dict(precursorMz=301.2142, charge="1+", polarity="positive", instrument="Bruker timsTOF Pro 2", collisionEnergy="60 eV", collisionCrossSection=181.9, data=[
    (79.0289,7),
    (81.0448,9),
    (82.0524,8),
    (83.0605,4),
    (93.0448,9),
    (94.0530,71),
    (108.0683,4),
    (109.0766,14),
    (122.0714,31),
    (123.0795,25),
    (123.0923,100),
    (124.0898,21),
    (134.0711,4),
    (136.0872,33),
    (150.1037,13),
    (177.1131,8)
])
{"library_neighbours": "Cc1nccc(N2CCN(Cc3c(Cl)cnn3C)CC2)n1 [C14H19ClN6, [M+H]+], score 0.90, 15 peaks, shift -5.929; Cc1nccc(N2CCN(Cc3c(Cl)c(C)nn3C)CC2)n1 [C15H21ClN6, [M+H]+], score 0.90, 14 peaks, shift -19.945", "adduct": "[M+H]+", "candidate_formulas": "C16H24N6 (+2.3 ppm), C15H29ClN4 (-3.8 ppm), C15H28N2O4 (+6.7 ppm), C13H28N6S (-9.0 ppm); 9 CHNOPSFCl formulas within 10 ppm", "formula": "C16H24N6", "fragments": "150.1037 C8H12N3+, 136.0872 C7H10N3+, 123.0923 C7H11N2+, 123.0795 C6H9N3+, 122.0714 C6H8N3+, 109.0766 C6H9N2+, 94.0530 C5H6N2+, 81.0448 C4H5N2+", "name": "2-methyl-4-{4-[(1,3,5-trimethyl-1H-pyrazol-4-yl)methyl]piperazin-1-yl}pyrimidine", "smiles": "c1cc(N2CCN(Cc3c(C)nn(C)c3C)CC2)nc(C)n1"}
